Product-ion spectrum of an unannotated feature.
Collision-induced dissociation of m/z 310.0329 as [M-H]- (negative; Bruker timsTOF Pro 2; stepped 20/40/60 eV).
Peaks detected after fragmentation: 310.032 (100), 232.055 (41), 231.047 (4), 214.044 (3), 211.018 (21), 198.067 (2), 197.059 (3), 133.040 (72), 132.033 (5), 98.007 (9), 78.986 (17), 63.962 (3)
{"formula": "C12H13N3O3S2", "smiles": "Cc1ncc(C(=O)Nc2ccccc2NS(C)(=O)=O)s1"}
